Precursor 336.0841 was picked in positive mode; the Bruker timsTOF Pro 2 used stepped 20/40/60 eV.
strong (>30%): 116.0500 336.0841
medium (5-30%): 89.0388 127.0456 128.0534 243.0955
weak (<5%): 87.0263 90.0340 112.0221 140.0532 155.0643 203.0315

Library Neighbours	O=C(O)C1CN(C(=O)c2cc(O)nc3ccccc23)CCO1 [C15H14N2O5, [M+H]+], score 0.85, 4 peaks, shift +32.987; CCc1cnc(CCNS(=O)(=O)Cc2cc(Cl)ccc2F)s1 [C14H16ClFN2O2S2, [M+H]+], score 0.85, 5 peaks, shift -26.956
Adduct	[M+H]+
Neutral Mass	335.0762
Candidate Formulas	C15H17N3O2S2 (+1.8 ppm), C14H13N3O7 (+4.4 ppm), C9H20Cl2FN5OS (+5.5 ppm), C12H19Cl2N5S (+9.0 ppm); 87 CHNOPSFCl formulas within 10 ppm
Formula	C15H17N3O2S2
Fragments	128.0534 C6H10NS+, 116.0500 C8H6N+, 89.0388 C7H5+
Rdbe	9
Smiles	CCc1cnc(CCNS(=O)(=O)Cc2cccc(C#N)c2)s1
